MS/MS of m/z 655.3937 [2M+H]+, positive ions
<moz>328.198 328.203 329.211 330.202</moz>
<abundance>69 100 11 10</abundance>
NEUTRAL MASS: 327.1947
FORMULA: C19H25N3O2
FRAGMENTS: 328.203 C19H26N3O2+
INSTRUMENT: Bruker timsTOF Pro 2
COLLISION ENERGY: 20 eV
CCS: 266.4
